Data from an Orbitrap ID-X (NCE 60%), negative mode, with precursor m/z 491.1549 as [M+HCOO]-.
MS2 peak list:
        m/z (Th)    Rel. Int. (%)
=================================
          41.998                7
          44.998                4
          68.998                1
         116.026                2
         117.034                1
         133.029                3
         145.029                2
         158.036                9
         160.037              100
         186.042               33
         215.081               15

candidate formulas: C22H21F3N4O3 (+0.3 ppm), C17H30ClF3N4S2 (+3.2 ppm), C11H23F5N6O7 (+4.2 ppm); 120 CHNOPSFCl formulas within 5 ppm
formula: C22H21F3N4O3
fragments: 41.998 CNO-
diagnostic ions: 41.998 = cyanate
smiles: CCOc1ccc(-c2ccc(=O)n(CCNC(=O)Nc3ccc(C(F)(F)F)cc3)n2)cc1
